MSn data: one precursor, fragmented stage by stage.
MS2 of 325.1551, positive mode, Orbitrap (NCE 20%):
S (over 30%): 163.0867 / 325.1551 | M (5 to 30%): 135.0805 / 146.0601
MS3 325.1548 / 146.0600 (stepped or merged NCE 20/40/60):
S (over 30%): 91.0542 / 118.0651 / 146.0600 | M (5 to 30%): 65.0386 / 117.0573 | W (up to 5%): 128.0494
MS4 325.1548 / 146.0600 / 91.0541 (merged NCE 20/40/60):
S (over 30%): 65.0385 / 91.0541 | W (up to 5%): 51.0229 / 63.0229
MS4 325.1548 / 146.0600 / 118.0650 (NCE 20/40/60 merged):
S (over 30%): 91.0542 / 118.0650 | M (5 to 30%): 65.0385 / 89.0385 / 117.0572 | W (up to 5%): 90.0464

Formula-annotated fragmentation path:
C19H21N2O3+, minus C10H13NO2 gives C9H8NO+, minus C2HNO gives C7H7+
C19H21N2O3+, minus C10H13NO2 gives C9H8NO+, minus CO gives C8H8N+
1. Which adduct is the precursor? [M+H]+
2. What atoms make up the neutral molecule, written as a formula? C19H20N2O3
3. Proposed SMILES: COc1cc(CC(=O)Nc2cccc3c2CCNC3=O)ccc1C
